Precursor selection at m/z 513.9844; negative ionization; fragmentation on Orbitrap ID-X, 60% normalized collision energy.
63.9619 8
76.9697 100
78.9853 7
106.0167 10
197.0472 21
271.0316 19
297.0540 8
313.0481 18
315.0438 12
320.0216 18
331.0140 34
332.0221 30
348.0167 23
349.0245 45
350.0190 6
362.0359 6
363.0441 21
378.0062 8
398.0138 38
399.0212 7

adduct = [M-H]-
neutral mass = 514.9921
formula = C20H13Cl2F2N3O5S
fragments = 399.0212 C19H12ClN2O4S-, 78.9853 CH3O2S-, 76.9697 CHO2S-, 63.9619 O2S-
rdbe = 14
class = Benzofurans / Dibenzofurans
name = Oglemilast
smiles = CS(=O)(=O)Nc1ccc2oc3c(OC(F)F)ccc(C(=O)Nc4c(Cl)cncc4Cl)c3c2c1
